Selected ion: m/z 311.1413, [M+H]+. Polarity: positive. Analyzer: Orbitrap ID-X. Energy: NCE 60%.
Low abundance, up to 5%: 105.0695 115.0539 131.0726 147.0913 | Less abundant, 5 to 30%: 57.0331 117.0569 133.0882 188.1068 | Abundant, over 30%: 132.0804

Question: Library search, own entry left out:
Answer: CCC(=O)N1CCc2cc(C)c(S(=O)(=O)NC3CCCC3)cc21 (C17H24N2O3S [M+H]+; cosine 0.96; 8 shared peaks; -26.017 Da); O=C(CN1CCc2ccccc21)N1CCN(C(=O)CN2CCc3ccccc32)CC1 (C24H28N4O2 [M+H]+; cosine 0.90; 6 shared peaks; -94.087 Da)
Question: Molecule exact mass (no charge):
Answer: 310.1351
Question: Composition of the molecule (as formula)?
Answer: C15H22N2O3S
Question: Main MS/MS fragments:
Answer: 188.1068 C12H14NO+, 132.0804 C9H10N+, 57.0331 C3H5O+
Question: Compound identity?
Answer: 5-METHYL-1-PROPANOYL-N-PROPYL-2,3-DIHYDRO-1H-INDOLE-6-SULFONAMIDE
Question: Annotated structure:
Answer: CCCNS(=O)(=O)c1cc2c(cc1C)CCN2C(=O)CC
